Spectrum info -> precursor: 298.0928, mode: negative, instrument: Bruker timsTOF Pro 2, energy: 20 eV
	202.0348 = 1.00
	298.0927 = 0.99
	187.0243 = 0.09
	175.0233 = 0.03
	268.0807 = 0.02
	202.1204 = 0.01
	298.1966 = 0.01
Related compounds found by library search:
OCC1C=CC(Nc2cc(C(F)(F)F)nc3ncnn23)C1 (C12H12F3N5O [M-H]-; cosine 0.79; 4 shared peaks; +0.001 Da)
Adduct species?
[M-H]-
Give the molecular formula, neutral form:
C12H12F3N5O
Precursor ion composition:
C12H11F3N5O-
Can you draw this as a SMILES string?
OCC1C=CC(Nc2ccc3nnc(C(F)(F)F)n3n2)C1
